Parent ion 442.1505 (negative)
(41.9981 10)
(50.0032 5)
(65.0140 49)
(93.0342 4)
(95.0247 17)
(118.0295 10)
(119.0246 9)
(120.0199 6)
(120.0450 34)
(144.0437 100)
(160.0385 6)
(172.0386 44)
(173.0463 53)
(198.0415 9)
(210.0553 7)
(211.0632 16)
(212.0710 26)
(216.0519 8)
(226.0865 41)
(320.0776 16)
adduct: [M-H]-
formula: C24H21N5O4
fragments: 320.0776 C16H10N5O3-, 226.0865 C14H12NO2-, 173.0463 C8H5N4O-, 172.0386 C8H4N4O-, 144.0437 C7H4N4-, 95.0247 C4H3N2O-, 65.0140 C3HN2-, 41.9981 CNO-
smiles: COc1ccc(C(NC(=O)c2cnc(-c3cccnn3)[nH]c2=O)c2ccc(OC)cc2)cc1
instrument: Orbitrap ID-X
collision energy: NCE 60%
